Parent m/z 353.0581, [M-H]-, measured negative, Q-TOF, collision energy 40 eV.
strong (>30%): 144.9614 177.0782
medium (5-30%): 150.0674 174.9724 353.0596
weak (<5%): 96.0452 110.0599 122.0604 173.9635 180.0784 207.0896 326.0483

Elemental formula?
C15H16Cl2N4O2
Enter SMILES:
O=C(c1c[nH]nn1)N1CCC(OCc2ccc(Cl)c(Cl)c2)CC1
